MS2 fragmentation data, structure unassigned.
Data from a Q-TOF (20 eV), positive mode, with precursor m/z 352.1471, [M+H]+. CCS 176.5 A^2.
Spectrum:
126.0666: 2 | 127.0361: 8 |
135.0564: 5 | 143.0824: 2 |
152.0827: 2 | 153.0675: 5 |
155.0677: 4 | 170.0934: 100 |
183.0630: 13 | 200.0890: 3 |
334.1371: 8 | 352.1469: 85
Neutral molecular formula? C17H19F2N3O3. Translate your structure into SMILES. O=C(CCCc1cc(F)ccc1F)NC1COCC1Oc1cn[nH]c1. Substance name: 4-(2,5-difluorophenyl)-N-[(3S,4S)-4-(1H-pyrazol-4-yloxy)oxolan-3-yl]butanamide.
